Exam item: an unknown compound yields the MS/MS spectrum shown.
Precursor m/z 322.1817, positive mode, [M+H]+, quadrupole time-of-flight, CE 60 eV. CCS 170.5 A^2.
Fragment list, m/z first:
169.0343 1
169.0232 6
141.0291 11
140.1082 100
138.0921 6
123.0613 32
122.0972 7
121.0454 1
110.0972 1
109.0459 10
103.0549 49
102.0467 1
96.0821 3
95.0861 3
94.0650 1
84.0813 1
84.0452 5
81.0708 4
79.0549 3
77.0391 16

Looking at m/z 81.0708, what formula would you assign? C6H9+. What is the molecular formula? C18H24FNO3. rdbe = 7. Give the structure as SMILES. CC(CC(=O)N1CCCCC1CCC(=O)O)c1cccc(F)c1.
